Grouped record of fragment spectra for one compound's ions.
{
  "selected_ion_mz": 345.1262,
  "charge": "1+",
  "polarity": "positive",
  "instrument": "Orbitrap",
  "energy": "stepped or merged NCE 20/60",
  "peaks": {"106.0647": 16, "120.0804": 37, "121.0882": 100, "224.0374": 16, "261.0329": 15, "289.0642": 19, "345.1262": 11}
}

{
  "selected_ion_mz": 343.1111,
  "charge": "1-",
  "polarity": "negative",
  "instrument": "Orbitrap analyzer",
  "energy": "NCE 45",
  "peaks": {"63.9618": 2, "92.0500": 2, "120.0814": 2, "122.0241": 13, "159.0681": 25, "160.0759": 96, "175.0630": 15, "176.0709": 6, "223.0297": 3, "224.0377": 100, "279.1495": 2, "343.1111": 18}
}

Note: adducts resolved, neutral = 344.1189 from 345.1262 as [M+H]+; 344.1184 from 343.1111 as [M-H]-.
- Suggest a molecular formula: C18H20N2O3S
- Fragmentation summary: from the [M+H]+ precursor, 289.0642 C14H13N2O3S+; 224.0374 C10H10NO3S+; 121.0882 C8H11N+; 120.0804 C8H10N+; 106.0647 C7H8N+
- Compound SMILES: Cc1cccc(C)c1NS(=O)(=O)c1ccc(NC(=O)C2CC2)cc1
- Name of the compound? N-[4-[(2,6-dimethylphenyl)sulfamoyl]phenyl]cyclopropanecarboxamide
